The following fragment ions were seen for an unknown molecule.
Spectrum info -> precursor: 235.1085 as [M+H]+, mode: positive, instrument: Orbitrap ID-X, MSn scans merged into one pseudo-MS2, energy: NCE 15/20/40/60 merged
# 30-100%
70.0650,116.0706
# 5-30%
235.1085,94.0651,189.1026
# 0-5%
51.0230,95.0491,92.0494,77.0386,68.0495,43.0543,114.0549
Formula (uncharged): C12H14N2O3
What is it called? 1-(Phenylcarbamoyl)proline
Candidate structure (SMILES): O=C(O)C1CCCN1C(=O)Nc1ccccc1
